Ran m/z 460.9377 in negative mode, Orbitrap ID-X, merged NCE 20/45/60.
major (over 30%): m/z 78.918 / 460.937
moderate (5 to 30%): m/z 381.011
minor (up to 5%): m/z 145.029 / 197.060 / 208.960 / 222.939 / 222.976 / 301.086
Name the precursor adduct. [M-H]-
Mass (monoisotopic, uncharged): 461.9466
Q: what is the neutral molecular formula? C20H16Br2O3
MS2 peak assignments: 381.011 C20H14BrO3-; 145.029 C9H5O2-; 78.918 Br-
What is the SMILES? O=C1C(=Cc2ccc(O)c(Br)c2)CCCC1=Cc1ccc(O)c(Br)c1
Which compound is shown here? Histone Acetyltransferase Inhibitor II
